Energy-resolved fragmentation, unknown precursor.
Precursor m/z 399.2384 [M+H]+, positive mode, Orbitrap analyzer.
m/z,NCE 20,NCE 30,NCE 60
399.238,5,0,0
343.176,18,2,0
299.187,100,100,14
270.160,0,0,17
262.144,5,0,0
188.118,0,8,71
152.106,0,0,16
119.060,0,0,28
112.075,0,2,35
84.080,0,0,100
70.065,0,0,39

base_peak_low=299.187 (C17H23N4O+); base_peak_high=84.080 (C5H10N+)
Question: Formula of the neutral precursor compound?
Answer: C22H30N4O3
Question: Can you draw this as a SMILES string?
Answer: CC(C)(C)OC(=O)N1CCCC(C(=O)N2CCC(n3cnc4ccccc43)C2)C1
